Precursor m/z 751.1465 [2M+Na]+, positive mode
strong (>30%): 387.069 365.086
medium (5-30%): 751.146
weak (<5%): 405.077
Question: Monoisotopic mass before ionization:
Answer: 364.0783
Question: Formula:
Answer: C16H11F3N4O3
Question: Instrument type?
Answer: Bruker timsTOF Pro 2
Question: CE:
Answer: 20 eV
Question: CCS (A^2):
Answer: 243.5
